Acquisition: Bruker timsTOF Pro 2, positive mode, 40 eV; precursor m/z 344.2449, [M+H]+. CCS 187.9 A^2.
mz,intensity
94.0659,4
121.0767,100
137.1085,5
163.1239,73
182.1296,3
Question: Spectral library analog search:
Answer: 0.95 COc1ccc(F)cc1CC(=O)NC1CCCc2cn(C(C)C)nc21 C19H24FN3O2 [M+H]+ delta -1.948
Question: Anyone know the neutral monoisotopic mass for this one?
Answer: 343.2372
Question: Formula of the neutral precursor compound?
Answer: C19H29N5O
Question: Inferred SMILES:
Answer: CCn1nc(C)c(CC(=O)NC2CCCc3cn(C(C)C)nc32)c1C
Question: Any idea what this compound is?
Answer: 2-(1-ethyl-3,5-dimethyl-1H-pyrazol-4-yl)-N-[2-(propan-2-yl)-4,5,6,7-tetrahydro-2H-indazol-7-yl]acetamide
